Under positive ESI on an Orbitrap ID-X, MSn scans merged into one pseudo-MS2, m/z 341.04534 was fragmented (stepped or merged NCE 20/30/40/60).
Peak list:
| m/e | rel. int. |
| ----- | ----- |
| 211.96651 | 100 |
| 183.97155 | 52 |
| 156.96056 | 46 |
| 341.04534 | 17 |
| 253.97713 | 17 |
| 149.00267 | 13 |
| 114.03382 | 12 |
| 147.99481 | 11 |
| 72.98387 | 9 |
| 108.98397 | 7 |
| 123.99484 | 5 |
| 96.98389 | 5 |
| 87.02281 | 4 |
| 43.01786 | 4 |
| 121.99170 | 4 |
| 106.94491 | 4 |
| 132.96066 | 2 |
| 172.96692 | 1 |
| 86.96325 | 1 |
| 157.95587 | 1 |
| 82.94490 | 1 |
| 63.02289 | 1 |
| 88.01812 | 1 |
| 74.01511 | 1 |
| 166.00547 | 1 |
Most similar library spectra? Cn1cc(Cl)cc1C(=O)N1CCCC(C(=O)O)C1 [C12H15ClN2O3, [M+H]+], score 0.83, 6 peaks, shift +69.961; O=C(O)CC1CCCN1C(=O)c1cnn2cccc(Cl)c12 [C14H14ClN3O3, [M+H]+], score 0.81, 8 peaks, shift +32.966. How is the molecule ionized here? [M+H]+. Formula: C15H14Cl2N2O3. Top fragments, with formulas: 253.97713 C11H6Cl2NO2+; 211.96651 C9H4Cl2NO+; 183.97155 C8H4Cl2N+. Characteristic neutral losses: C4H9NO (morpholine) to 253.97713. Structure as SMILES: Cc1onc(-c2c(Cl)cccc2Cl)c1C(=O)N1CCOCC1.
